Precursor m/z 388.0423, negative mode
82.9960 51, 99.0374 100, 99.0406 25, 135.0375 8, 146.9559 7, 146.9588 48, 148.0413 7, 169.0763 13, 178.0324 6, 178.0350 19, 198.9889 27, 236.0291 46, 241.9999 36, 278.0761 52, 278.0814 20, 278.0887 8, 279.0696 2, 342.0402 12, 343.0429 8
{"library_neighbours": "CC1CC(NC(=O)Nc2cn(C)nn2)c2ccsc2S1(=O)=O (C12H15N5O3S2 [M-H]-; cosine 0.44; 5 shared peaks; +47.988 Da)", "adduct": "[M+HCOO]-", "candidate_formulas": "C9H15F5NO3PS (+3.1 ppm), C13H14FN3O3S2 (-5.7 ppm), C12H14Cl2F3N3O (-7.3 ppm); 111 CHNOPSFCl formulas within 10 ppm", "formula": "C13H14FN3O3S2", "fragments": "278.0761 C13H13FN3OS-; 99.0374 C4H4FN2-; 82.9960 C4H3S-", "smiles": "Cc1[nH]nc(C(=O)NC2CC(C)S(=O)(=O)c3sccc32)c1F", "instrument": "Bruker timsTOF Pro 2", "collision_energy": "40 eV"}
